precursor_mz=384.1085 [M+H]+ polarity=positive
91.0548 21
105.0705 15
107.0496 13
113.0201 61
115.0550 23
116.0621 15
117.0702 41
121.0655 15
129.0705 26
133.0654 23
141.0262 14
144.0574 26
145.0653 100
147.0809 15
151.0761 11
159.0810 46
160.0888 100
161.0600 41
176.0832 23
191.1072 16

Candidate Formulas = C13H23ClN3O6P (-0.2 ppm), C18H19F2NO4S (+2.4 ppm), C10H15F2N7O7 (+2.9 ppm), C10H15F6N5O4 (-4.2 ppm), C10H16ClF2N9O3 (-5.3 ppm); 138 CHNOPSFCl formulas within 10 ppm
Formula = C18H19F2NO4S
Precursor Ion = C18H20F2NO4S+
Fragments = 160.0888 C11H12O+; 145.0653 C10H9O+; 113.0201 C6H3F2+
Rdbe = 9
Smiles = COc1ccc(C2CCCN2S(=O)(=O)c2ccc(F)c(F)c2)cc1OC
Instrument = Bruker timsTOF Pro 2
Collision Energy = 60 eV
Ccs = 191.2
